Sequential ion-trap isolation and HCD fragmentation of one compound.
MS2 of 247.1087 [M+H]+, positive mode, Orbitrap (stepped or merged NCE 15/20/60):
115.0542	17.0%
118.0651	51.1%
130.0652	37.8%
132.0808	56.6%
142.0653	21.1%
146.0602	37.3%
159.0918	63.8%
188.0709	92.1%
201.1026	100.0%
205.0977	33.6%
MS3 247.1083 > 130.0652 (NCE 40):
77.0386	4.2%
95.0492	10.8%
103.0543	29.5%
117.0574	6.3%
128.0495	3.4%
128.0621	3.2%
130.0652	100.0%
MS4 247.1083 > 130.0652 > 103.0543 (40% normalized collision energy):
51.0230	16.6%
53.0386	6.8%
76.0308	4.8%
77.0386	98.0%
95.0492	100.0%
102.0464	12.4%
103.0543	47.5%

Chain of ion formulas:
C13H15N2O3+ -(C4H7NO3)-> C9H8N+ -(CHN)-> C8H7+
Proposed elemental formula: C13H14N2O3
Give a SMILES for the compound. CC(=O)NC(Cc1c[nH]c2ccccc12)C(=O)O
Compound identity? N-Acetyl-L-tryptophan
